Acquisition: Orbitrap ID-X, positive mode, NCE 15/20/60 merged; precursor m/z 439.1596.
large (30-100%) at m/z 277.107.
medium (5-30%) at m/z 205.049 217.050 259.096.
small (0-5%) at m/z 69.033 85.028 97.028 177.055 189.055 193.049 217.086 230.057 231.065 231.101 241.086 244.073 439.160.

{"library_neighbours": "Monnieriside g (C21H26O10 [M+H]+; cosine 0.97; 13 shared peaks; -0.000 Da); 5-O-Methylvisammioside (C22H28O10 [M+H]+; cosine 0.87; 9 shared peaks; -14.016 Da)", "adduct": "[M+H]+", "formula": "C21H26O10", "precursor_ion": "C21H27O10+", "np_class": "Polyketides / Chromanes", "smiles": "Cc1cc(=O)c2c(O)c3c(cc2o1)OC(C)(C)C(OC1OC(CO)C(O)C(O)C1O)C3", "name": "sec-o-Glucosylhamaudol", "reported_from": "Saposhnikovia divaricata, Angelica japonica, Angelica genuflexa"}
